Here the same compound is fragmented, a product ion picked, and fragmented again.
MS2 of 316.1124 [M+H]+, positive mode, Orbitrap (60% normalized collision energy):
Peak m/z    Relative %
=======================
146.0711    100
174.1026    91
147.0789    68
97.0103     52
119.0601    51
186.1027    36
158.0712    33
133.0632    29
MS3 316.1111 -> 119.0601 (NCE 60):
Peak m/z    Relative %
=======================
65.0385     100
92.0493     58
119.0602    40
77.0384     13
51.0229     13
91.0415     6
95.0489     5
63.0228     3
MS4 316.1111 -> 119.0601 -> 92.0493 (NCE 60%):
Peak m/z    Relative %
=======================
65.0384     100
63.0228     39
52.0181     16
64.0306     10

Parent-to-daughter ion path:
C16H18N3O2S+ -(C9H11NO2S)-> C7H7N2+ -(CHN)-> C6H6N+
1. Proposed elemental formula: C16H17N3O2S
2. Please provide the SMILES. O=C(Cn1c(NCCCO)nc2ccccc21)c1cccs1
3. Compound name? 2-{2-[(3-hydroxypropyl)amino]-1H-benzimidazol-1-yl}-1-(2-thienyl)ethanone
